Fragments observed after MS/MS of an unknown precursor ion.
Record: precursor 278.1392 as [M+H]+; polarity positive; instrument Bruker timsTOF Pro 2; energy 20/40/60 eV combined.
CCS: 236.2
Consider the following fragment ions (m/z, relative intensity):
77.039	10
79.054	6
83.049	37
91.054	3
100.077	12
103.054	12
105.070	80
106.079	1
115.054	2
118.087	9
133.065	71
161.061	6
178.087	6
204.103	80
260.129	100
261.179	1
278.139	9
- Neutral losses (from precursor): H2O (water) to 260.129
- Formula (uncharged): C15H19NO4
- Structural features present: carboxylic acid; amide; benzene ring
- Connectivity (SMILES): CC(NC(=O)C1COc2ccccc2C1)C(C)C(=O)O
